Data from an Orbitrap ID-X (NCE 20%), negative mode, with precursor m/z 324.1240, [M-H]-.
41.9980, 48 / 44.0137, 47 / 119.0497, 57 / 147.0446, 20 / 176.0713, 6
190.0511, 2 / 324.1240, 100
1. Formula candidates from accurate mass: C19H19NO4 (-0.4 ppm), C12H19N7O2S (-2.5 ppm), C9H21Cl2N9 (+4.9 ppm); 24 CHNOPSFCl formulas within 5 ppm
2. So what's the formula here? C19H19NO4
3. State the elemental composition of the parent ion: C19H18NO4-
4. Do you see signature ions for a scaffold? 41.9980 = cyanate
5. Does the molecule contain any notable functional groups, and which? amide, alcohol, methoxy, benzene ring, furan
6. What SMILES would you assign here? COc1cccc2cc(C(=O)NCCC(O)c3ccccc3)oc12
